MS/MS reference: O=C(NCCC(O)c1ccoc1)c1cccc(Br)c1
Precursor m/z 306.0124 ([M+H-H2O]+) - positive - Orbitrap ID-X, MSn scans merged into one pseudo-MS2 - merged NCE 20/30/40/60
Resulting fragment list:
182.944 (83, C7H4BrO+), 107.049 (100, C7H7O+), 95.049 (33, C6H7O+), 79.054 (85, C6H7+), 77.038 (62, C6H5+), 76.031 (36, C6H4+), 51.023 (39, C4H3+)
